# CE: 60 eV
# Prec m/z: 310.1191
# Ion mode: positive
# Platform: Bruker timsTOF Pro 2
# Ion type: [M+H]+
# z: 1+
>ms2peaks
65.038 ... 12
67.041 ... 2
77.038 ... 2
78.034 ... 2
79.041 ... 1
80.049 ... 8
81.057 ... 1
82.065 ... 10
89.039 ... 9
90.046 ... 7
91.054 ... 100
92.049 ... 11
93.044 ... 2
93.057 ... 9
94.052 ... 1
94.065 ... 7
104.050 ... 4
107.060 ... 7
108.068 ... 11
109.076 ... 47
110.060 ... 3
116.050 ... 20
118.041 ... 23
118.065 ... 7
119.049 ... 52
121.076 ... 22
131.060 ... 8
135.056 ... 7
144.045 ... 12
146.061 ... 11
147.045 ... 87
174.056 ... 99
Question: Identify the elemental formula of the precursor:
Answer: C17H16N3O3+
Question: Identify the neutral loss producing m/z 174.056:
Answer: C7H8N2O
Question: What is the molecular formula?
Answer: C17H15N3O3
Question: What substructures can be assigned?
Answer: amide; imide; benzene ring; pyridine
Question: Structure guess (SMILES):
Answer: Cc1ccc2c(c1)C(=O)N(CC(=O)Nc1cnccc1C)C2=O
Question: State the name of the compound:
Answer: 2-(5-methyl-1,3-dioxo-2,3-dihydro-1H-isoindol-2-yl)-N-(4-methylpyridin-3-yl)acetamide
